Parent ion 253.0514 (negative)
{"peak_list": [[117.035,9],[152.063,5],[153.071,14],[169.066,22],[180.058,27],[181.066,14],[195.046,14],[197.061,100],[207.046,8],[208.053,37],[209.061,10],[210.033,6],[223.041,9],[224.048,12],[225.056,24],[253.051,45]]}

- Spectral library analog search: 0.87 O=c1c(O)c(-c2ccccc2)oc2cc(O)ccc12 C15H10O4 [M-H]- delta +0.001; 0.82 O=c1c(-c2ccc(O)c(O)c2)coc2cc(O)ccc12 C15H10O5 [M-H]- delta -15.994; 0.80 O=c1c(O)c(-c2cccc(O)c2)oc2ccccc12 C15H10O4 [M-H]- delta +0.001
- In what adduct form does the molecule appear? [M-H]-
- Computed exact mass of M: 254.0579
- What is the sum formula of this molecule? C15H10O4
- Ion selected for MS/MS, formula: C15H9O4-
- Which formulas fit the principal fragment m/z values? 225.056 C14H9O3-, 209.061 C14H9O2-, 208.053 C14H8O2-, 207.046 C14H7O2-, 117.035 C8H5O-
- Loss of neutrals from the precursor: CO (carbon monoxide) to 225.056
- What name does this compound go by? 3,6-Dihydroxyflavone
- Propose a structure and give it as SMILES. O=c1c(O)c(-c2ccccc2)oc2ccc(O)cc12
- Instrument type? Orbitrap ID-X
- CE: NCE 45%
